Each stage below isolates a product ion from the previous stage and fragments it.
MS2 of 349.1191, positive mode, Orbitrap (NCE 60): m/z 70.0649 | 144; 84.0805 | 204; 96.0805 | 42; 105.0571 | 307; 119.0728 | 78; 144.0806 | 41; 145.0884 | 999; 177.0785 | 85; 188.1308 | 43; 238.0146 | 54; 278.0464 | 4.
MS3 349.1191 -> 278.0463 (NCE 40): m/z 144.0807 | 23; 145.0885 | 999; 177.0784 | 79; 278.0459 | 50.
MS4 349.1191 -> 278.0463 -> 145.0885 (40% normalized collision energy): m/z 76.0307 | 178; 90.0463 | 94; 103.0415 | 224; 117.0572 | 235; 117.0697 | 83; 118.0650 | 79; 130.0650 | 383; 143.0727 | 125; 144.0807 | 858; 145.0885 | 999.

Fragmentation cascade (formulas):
C15H20F3N2O2S+ -(C4H9N)-> C11H11F3NO2S+ -(CF3O2S)-> C10H11N+
- Ionization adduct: [M+H]+
- Molecular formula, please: C15H19F3N2O2S
- Give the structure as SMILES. O=S(=O)(c1ccc(N2CCC(N3CCCC3)C2)cc1)C(F)(F)F
